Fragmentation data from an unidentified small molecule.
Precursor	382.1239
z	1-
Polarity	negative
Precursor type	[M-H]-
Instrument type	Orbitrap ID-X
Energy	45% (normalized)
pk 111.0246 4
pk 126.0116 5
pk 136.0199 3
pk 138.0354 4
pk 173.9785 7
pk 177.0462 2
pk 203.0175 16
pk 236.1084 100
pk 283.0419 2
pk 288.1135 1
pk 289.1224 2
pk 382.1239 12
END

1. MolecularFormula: C17H22FN3O4S
2. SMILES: C1(Cn2cc(NS(=O)(=O)c3ccc(OCC)c(F)c3)cn2)CCOCC1
